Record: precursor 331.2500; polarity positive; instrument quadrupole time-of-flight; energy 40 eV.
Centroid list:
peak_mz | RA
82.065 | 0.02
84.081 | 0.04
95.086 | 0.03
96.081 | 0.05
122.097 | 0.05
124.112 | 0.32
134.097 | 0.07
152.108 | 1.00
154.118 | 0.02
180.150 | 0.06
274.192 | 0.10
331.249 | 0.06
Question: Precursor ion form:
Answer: [M+H]+
Question: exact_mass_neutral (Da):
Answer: 330.2420
Question: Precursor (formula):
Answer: C19H31N4O+
Question: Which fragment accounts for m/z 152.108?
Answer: C9H14NO+
Question: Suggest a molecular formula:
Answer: C19H30N4O
Question: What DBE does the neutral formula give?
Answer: 7
Question: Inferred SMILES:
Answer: CCn1cc(C2CCN(C(=O)C3CCN(C4CC4)CC3)CC2)cn1
